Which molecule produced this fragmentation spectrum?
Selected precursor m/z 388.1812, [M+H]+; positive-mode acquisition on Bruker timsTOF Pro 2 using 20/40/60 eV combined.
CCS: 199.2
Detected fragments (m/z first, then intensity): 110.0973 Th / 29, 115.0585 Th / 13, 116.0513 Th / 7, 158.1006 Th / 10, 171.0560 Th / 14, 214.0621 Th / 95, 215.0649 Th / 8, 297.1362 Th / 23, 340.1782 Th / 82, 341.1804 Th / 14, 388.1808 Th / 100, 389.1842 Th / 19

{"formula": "C19H25N5O2S", "smiles": "CSC1(CNC(=O)c2cc(C(N)=O)n(-c3ccccc3)n2)CCN(C)CC1"}
